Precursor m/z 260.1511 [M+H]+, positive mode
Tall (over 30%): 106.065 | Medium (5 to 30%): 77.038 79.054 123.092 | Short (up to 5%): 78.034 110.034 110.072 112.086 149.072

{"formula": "C13H17N5O", "fragments": "149.072 C8H9N2O+; 123.092 C7H11N2+; 110.072 C5H8N3+; 106.065 C7H8N+; 77.038 C6H5+", "smiles": "CCn1cc(NC(=O)NCc2ncccc2C)cn1", "instrument": "Bruker timsTOF Pro 2", "collision_energy": "40 eV", "ccs": "162.4"}
